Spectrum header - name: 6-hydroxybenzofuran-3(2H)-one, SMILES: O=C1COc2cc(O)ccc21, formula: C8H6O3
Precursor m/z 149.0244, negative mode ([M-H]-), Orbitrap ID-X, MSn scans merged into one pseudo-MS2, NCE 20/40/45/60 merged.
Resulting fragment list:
- abundant, > 30 %: 121.0292 [C7H5O2-] 149.0238 [C8H5O3-]
- less abundant, 5–30 %: 41.0030 [C2HO-] 93.0343 [C6H5O-]
- low abundance, ≤ 5 %: 67.0186 79.0186 [C5H3O-]
